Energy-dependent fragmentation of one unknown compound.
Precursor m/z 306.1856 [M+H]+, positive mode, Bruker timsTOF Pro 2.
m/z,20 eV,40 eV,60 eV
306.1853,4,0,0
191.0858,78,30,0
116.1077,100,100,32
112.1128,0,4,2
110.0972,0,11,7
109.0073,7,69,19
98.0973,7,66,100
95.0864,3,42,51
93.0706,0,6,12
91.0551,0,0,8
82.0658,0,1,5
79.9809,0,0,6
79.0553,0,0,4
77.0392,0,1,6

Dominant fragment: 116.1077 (C6H14NO+) at low energy, 98.0973 (C6H12N+) at high energy.
Major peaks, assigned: 191.0858 C7H15N2O2S+, 116.1077 C6H14NO+, 110.0972 C7H12N+, 98.0973 C6H12N+, 95.0864 C7H11+, 93.0706 C7H9+. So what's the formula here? C13H27N3O3S. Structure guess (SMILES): CC1CN(S(=O)(=O)NC2CCCCC2CN)CC(C)O1.
